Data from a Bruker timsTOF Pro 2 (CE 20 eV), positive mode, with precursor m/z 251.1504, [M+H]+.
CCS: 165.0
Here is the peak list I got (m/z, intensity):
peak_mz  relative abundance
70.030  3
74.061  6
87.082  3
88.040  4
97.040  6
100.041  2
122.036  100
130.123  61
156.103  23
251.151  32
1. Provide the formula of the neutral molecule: C12H18N4O2
2. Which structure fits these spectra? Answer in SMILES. CC(C)C1CN(C(=O)Nc2ccnnc2)CCO1
